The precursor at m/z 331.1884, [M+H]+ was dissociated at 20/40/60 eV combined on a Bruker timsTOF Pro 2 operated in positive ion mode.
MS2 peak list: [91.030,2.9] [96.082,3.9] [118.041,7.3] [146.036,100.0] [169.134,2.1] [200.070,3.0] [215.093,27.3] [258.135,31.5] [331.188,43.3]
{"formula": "C16H22N6O2", "name": "N-{1-[(dimethylcarbamoyl)methyl]piperidin-4-yl}pyrazolo[1,5-a]pyrazine-3-carboxamide", "smiles": "CN(C)C(=O)CN1CCC(NC(=O)c2cnn3ccncc23)CC1"}
